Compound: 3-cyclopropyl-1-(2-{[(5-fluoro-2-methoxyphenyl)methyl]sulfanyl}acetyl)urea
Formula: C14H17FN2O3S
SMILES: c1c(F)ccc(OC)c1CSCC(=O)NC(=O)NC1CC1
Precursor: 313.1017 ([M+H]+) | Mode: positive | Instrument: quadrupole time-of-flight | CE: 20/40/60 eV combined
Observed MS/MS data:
1) 83.0288|167 [C5H4F+]
2) 109.0451|876 [C7H6F+]
3) 111.0607|81 [C7H8F+]
4) 139.0558|999 [C8H8FO+]
